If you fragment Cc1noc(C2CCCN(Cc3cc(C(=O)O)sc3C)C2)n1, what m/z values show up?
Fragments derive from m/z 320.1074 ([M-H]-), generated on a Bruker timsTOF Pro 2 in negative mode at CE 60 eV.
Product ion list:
LARGE: 152.0836. MEDIUM: 95.0255 / 96.0032 / 97.0118 / 108.0332 / 109.0407 / 121.0402 / 150.0673 / 164.0823. SMALL: 110.0189 / 135.0571 / 166.1001.
CCS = 251.2
